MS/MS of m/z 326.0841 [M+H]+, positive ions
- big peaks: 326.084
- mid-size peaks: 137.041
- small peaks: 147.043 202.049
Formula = C18H15NO3S
Fragments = 137.041 C8H9S+
Smiles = O=C(c1cc(=O)c2ccccc2o1)N1CCC(c2cccs2)C1
Instrument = Orbitrap ID-X
Collision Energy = 20% (normalized)
